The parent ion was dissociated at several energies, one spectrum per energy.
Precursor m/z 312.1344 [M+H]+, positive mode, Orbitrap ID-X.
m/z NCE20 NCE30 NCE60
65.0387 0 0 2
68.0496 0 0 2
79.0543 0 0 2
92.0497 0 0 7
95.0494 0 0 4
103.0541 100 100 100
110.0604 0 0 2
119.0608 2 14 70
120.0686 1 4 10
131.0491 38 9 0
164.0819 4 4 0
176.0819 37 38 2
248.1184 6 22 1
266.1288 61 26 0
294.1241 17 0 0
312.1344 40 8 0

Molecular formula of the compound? C17H17N3O3
Q: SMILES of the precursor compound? O=C(NCC(C(=O)O)c1ccccc1)c1ccnc(C2CC2)n1
